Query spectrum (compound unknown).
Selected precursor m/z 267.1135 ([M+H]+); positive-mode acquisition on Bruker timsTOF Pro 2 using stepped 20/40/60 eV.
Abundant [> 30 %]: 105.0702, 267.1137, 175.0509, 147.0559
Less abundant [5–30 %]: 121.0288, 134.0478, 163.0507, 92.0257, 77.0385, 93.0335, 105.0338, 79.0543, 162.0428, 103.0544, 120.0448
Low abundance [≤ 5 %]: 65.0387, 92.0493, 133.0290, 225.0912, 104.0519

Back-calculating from [M+H]+, 267.1135 - 1.0073 yields a neutral mass of 266.1062 Da.
The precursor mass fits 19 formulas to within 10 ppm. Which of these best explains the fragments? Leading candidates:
C13H15FN2O3 -1.7 ppm, 98%
C7H16FN6O2P +2.2 ppm, 87%
C16H14N2O2 +2.6 ppm, 99%
C9H11FN8O +8.4 ppm, 71%
Selected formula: C16H14N2O2 (error +2.6 ppm, RDBE 11).
Interpretation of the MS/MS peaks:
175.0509 C9H7N2O2+, loss of C7H8
163.0507 C8H7N2O2+, loss of C8H8
147.0559 C8H7N2O+, loss of C8H8O
134.0478 C7H6N2O+, loss of C9H9O
105.0702 C8H9+, loss of C8H6N2O2
105.0338 C7H5O+, loss of C9H10N2O
93.0335 C6H5O+, loss of C10H10N2O
92.0257 C6H4O+, loss of C10H11N2O
77.0385 C6H5+, loss of C10H10N2O2; phenyl
So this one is 2-{3-[(2-methylphenyl)methoxy]phenyl}-1,3,4-oxadiazole, C16H14N2O2, with SMILES Cc1ccccc1COc1cccc(-c2nnco2)c1.
